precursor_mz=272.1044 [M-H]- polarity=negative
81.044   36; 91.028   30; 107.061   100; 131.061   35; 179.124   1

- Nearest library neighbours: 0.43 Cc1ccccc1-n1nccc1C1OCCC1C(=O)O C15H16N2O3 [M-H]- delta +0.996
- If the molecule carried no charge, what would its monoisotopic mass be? 273.1113
- Candidate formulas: C6H17ClFN7O2 (+0.2 ppm), C14H15N3O3 (+1.2 ppm), C8H21Cl2N5O (-2.3 ppm), C9H16ClN7O (+4.4 ppm), C7H20FN5OS2 (+8.6 ppm); 25 CHNOPSFCl formulas within 10 ppm
- Predicted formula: C14H15N3O3
- Peak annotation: 81.044 C4H5N2-
- Note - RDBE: 9
- Assigned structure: CCC(=O)Nc1cccc(-n2ncc(C(=O)O)c2C)c1
- Which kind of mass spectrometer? Bruker timsTOF Pro 2
- Collision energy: 60 eV
- CCS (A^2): 184.8
